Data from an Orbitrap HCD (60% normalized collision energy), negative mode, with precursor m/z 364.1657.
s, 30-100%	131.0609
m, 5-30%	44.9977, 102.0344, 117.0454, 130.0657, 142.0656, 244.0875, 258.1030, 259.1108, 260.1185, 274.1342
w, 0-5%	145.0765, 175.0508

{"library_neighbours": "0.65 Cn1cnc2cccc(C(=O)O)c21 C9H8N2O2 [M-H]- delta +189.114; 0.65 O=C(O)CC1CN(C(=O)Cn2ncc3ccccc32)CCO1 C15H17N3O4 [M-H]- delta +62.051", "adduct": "[M+HCOO]-", "formula": "C20H21N3O", "smiles": "c1ccc2c(Cc3nc4ccccc4n3CC(C)O)c(C)[nH]c2c1"}
